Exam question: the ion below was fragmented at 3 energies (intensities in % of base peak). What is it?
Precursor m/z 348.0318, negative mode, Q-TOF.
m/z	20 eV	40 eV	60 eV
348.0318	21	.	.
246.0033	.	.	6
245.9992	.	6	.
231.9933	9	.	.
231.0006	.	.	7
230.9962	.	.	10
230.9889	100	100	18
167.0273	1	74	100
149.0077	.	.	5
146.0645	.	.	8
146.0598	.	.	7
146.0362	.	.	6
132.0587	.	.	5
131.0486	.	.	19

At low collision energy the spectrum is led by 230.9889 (C9H8ClO3S-); at high energy, 167.0273 (C9H8ClO-) takes over.
Which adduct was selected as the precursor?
[M-H]-
Write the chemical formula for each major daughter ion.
230.9889 C9H8ClO3S-, 167.0273 C9H8ClO-, 131.0486 C9H7O-
Molecular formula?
C13H16ClNO6S
Structure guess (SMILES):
CC1Cc2cc(S(=O)(=O)NC(C(=O)O)C(C)O)cc(Cl)c2O1
